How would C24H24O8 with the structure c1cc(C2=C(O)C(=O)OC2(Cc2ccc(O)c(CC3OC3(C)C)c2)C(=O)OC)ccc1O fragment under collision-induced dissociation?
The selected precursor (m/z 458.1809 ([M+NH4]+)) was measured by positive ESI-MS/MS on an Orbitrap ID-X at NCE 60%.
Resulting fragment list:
strong (>30%): 107.049 [C7H7O+] 131.049 [C9H7O+] 155.086 [C12H11+] 158.073 [C11H10O+] 173.096 [C12H13O+] 235.076
medium (5-30%): 121.028 145.101 [C11H13+] 159.044 [C10H7O2+] 191.107 [C12H15O2+] 247.075 263.070 [C17H11O3+]
